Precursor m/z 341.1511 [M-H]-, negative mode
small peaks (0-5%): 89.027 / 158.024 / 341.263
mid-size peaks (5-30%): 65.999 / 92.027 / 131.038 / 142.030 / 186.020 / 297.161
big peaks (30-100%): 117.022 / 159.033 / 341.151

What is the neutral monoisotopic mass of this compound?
342.1580
Candidate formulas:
C11H24ClFN6O3 (+0.4 ppm), C19H22N2O4 (+1.2 ppm), C12H19F5N6 (-2.2 ppm), C10H27N6O3PS (-5.6 ppm), C16H26N2O4S (-8.6 ppm); 56 CHNOPSFCl formulas within 10 ppm
Composition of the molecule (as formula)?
C19H22N2O4
Fragment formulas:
186.020 C10H4NO3-; 159.033 C9H5NO2-; 131.038 C8H5NO-
Groups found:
amide, phenol, benzene ring, piperidine
Molecular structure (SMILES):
O=C(c1cc(-c2cccc(O)c2)on1)N1CCC(C2CCOC2)CC1
MS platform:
Bruker timsTOF Pro 2
Energy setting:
stepped 20/40/60 eV
CCS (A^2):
197.1
